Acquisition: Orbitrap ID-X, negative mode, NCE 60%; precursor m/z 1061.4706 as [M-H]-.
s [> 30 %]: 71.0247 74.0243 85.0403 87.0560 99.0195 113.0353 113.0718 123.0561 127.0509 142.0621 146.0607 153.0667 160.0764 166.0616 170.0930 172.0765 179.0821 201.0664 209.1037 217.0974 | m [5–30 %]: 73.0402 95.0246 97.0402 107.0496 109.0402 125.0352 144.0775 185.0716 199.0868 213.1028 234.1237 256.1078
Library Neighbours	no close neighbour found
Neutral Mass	1062.4811
Formula	C54H66N10O13
Smiles	CC(NC(=O)C(Cc1ccccc1)NC(=O)C(CCC(N)=O)NC(=O)CNC(=O)C1CCCN1C(=O)C(Cc1ccccc1)NC(=O)C(N)Cc1ccc(O)cc1)C(=O)NC(Cc1ccccc1)C(=O)NC(CO)C(=O)O
Name	chemerin C-terminal peptide
